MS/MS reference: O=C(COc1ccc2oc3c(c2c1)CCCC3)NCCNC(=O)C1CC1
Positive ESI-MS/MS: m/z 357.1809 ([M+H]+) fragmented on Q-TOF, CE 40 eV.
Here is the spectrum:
272.130:100[C16H18NO3+] 201.092:92[C13H13O2+] 112.076:48[C6H10NO+] 271.145:46[C16H19N2O2+] 187.076:17[C12H11O2+] 84.069:16[C4H8N2+] 85.053:11[C4H7NO+]
CCS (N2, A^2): 197.8
